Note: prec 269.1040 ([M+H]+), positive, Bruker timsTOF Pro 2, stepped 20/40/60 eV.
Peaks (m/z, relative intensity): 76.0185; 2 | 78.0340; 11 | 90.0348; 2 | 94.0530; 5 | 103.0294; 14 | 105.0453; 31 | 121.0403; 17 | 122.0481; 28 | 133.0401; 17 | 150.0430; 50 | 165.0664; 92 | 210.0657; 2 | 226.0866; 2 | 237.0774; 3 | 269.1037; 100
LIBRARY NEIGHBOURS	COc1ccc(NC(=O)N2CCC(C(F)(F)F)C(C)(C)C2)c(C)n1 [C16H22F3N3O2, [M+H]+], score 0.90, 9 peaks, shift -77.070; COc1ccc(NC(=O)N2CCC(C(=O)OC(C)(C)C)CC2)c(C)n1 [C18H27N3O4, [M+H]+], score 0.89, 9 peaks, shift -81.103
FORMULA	C14H12N4O2
FRAGMENTS	165.0664 C8H9N2O2+, 150.0430 C7H6N2O2+, 133.0401 C7H5N2O+, 122.0481 C6H6N2O+, 121.0403 C6H5N2O+, 105.0453 C6H5N2+, 103.0294 C6H3N2+, 78.0340 C5H4N+
SMILES	COc1ccc(NC(=O)c2ccc(C#N)cn2)c(C)n1
NAME	5-cyano-N-(6-methoxy-2-methylpyridin-3-yl)pyridine-2-carboxamide
